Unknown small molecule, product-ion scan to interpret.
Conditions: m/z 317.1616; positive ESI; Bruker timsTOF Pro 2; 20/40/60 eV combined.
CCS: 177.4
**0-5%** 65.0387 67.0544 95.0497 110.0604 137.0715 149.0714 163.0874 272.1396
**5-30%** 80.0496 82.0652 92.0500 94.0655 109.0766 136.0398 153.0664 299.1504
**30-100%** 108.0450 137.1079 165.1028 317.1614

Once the [M+H]+ adduct is accounted for, M = 317.1616 - 1.0073 = 316.1543 Da.
36 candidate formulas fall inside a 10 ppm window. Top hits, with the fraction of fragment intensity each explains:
C9H20N10OS +0.3 ppm, 100%
C16H20N4O3 +2.5 ppm, 100%
C11H21ClN8O +5.2 ppm, 100%
C10H21N8O2P +5.7 ppm, 100%
C9H17FN10O2 +7.4 ppm, 100%
Tied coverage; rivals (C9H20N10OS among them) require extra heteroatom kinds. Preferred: C16H20N4O3, +2.5 ppm, RDBE 9.
Observed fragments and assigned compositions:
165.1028 C9H13N2O+, loss of C7H8N2O2
153.0664 C7H9N2O2+, loss of C9H12N2O
137.1079 C8H13N2+, loss of C8H8N2O3
109.0766 C6H9N2+, loss of C10H12N2O3
108.0450 C6H6NO+, loss of C10H15N3O2
Possible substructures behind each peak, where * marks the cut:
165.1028 *Cc1c(CC)c(CC)n[nH]c1=O
153.0664 *NC(=O)c1cc(C)cc(O)n1
108.0450 *c1cc(C)cc(O)n1
Output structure CCc1n[nH]c(=O)c(CNC(=O)c2cc(C)cc(O)n2)c1CC, formula C16H20N4O3.
